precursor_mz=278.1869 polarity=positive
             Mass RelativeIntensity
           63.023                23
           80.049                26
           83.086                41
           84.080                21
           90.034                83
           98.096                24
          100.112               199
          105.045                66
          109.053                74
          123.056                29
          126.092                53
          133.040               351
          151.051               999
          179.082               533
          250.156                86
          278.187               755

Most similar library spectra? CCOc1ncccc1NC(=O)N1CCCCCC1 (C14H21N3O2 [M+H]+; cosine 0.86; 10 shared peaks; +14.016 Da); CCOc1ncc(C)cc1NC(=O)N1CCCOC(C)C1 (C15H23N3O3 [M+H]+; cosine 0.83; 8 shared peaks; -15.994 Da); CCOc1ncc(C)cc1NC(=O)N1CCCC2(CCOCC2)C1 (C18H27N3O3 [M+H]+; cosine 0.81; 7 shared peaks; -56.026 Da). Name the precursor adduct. [M+H]+. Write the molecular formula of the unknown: C15H23N3O2. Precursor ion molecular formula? C15H24N3O2+. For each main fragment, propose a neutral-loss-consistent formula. 250.156 C13H20N3O2+, 179.082 C9H11N2O2+, 151.051 C7H7N2O2+, 133.040 C7H5N2O+, 109.053 C6H7NO+, 105.045 C6H5N2+, 100.112 C6H14N+, 90.034 C6H4N+. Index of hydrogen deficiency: 6. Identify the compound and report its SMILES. CCOc1cc(CNC(=O)N2CCCC(C)C2)ccn1. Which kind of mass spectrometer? Bruker timsTOF Pro 2. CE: 20/40/60 eV combined. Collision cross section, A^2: 171.1.
